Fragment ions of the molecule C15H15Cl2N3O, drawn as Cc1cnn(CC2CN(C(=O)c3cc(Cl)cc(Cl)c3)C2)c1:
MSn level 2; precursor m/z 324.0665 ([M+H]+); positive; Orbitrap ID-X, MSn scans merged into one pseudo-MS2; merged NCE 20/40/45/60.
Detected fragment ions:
high (over 30%):
108.9839; 172.9556; 172.9667; 324.0663
mid (5 to 30%):
95.0603; 135.0916; 153.1021; 242.0134
